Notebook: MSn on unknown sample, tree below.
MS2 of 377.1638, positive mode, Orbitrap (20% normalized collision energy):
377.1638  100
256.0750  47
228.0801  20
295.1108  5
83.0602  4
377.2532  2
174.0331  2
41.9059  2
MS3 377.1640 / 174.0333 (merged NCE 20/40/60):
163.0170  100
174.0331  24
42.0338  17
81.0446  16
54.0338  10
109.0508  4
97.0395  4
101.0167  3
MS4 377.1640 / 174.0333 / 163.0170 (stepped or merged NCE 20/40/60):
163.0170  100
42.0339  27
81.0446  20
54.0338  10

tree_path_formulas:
C18H25N4O3S+, minus C13H17NO gives C5H8N3O2S+
1. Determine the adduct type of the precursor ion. [M+H]+
2. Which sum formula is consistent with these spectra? C18H24N4O3S
3. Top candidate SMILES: C1CC(C(=O)NCCc2ccccc2)CCN1S(=O)(=O)c1cn(C)cn1
